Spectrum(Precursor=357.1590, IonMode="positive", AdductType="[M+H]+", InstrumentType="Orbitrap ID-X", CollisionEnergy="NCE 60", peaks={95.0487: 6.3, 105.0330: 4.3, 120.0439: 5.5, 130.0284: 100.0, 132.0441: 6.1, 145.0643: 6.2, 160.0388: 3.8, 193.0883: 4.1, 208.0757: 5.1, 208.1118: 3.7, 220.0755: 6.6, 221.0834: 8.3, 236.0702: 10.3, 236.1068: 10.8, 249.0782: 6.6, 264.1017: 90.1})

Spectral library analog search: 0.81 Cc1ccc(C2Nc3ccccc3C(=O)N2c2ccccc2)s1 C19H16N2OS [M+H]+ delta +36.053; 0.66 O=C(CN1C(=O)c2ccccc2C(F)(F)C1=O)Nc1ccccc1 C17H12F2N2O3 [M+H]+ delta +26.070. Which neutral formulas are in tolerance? C10H22ClF5N6 (+0.7 ppm), C23H20N2O2 (-2.1 ppm), C12H22F6N2O3 (-4.9 ppm); 36 CHNOPSFCl formulas within 5 ppm. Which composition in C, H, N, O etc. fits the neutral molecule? C23H20N2O2. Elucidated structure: CC1Cc2cc(C3Nc4ccccc4C(=O)N3c3ccccc3)ccc2O1. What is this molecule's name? 2-(2-methyl-2,3-dihydro-1-benzofuran-5-yl)-3-phenyl-2,3-dihydro-4(1H)-quinazolinone.
